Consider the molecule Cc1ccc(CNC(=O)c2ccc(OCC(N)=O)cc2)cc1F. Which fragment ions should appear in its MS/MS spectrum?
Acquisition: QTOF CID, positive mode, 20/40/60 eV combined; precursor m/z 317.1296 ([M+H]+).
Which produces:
strong (>30%): 123.061 [C8H8F+]
medium (5-30%): 317.130 [C17H18FN2O3+] 103.054 [C8H7+] 77.039 [C6H5+] 178.051 [C9H8NO3+] 121.029 [C7H5O2+]
weak (<5%): 97.045 [C6H6F+]
